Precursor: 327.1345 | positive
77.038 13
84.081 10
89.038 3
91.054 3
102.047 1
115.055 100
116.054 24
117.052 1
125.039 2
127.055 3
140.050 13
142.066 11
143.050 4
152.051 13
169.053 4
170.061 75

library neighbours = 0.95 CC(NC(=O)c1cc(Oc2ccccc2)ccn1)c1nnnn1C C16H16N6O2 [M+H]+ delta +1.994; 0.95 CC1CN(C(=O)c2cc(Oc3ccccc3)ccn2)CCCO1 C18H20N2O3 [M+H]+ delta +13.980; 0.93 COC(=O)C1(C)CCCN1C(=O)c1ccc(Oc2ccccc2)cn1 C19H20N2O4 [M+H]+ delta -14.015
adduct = [M+H]+
candidate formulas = C18H18N2O4 (+1.7 ppm), C9H23N6O3PS (-5.4 ppm), C9H17F3N8S (+7.1 ppm), C11H23FN4O2S2 (+7.9 ppm), C11H23N2O7P (+9.0 ppm); 54 CHNOPSFCl formulas within 10 ppm
formula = C18H18N2O4
diagnostic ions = 84.081 = tetrahydropyridinium (piperidine type); 77.038 = phenyl
smiles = c1c(Oc2ccccc2)ccnc1C(=O)N1CCCCC1C(=O)O
instrument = Bruker timsTOF Pro 2
collision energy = 60 eV
ccs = 176.9
